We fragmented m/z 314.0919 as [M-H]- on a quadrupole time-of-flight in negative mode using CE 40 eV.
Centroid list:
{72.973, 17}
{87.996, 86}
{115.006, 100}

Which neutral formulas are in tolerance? C13H18ClN3O4 (+1.9 ppm), C12H18F4NO2P (-6.2 ppm), C12H15F2N5OS (+8.4 ppm); 49 CHNOPSFCl formulas within 10 ppm
Anyone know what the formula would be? C13H18ClN3O4
Structure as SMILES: Cn1ncc(Cl)c1C(=O)N(CCC(=O)O)CC1CCCO1
Name: 3-[1-(4-chloro-1-methyl-1H-pyrazol-5-yl)-N-[(oxolan-2-yl)methyl]formamido]propanoic acid
